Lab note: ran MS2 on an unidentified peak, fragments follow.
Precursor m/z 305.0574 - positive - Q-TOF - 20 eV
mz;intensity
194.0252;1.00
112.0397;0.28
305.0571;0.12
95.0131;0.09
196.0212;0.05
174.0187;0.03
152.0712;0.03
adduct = [M+H]+
formula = C12H11F3N2O2S
rdbe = 7
name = N-{1-[4-(trifluoromethyl)-1,3-thiazol-2-yl]propyl}furan-2-carboxamide
smiles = CCC(NC(=O)c1ccco1)c1nc(C(F)(F)F)cs1
